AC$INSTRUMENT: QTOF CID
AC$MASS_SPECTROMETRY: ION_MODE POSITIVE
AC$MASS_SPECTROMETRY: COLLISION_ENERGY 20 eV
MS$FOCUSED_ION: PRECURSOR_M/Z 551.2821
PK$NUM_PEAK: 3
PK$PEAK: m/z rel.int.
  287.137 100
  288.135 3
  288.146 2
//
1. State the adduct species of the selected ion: [2M+Na]+
2. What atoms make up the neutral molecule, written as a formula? C14H20N2O3
3. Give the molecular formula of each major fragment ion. 287.137 C14H20N2NaO3+
4. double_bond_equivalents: 6
